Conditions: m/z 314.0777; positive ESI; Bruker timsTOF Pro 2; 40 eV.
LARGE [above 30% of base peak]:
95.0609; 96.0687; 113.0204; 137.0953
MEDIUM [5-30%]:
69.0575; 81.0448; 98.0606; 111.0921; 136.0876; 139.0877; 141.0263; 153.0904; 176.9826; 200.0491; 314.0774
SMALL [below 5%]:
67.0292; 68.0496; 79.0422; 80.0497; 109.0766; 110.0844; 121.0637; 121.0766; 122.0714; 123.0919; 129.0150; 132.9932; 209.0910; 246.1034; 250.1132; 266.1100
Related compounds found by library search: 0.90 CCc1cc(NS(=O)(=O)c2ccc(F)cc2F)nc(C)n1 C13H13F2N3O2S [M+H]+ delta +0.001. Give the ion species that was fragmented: [M+H]+. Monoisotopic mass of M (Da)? 313.0697. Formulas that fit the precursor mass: C8H17ClN5O4P (-0.8 ppm), C13H13F2N3O2S (+2.5 ppm), C10H11F4N3O4 (+5.9 ppm), C7H16Cl2F3N5O (+6.5 ppm); 58 CHNOPSFCl formulas within 10 ppm. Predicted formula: C13H13F2N3O2S. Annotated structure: CCc1cc(NS(=O)(=O)c2ccc(F)c(F)c2)nc(C)n1.
